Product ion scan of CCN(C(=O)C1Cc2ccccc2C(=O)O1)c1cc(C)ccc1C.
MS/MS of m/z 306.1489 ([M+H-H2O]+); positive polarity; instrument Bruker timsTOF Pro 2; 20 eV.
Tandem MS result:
176.109   3 "C11H14NO+" | 188.107   7 "C12H14NO+" | 250.159   38 "C18H20N+" | 262.159   7 "C19H20N+" | 278.154   37 "C19H20NO+" | 306.148   100 "C20H20NO2+"
Ion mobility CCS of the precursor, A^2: 168.1
